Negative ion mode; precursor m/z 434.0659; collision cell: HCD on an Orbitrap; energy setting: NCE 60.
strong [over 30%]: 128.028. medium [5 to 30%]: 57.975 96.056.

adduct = [M-H]-
formula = C18H22BrN5OS
rdbe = 10
groups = tertiary amine; benzene ring; piperazine; thiazole; aryl bromide
smiles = CCc1nc2sc(C(c3cccc(Br)c3)N3CCN(C)CC3)c(O)n2n1
